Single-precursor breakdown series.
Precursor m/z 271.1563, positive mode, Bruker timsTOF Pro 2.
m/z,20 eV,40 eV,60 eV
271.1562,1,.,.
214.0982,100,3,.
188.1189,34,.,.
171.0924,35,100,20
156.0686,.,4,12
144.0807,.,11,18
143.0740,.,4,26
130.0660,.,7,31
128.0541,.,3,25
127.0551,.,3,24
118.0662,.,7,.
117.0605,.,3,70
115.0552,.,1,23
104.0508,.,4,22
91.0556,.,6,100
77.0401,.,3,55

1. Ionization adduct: [M+H]+
2. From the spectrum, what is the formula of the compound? C15H18N4O
3. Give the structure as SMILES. C=CCNC(=O)NCCc1ccn(-c2ccccc2)n1
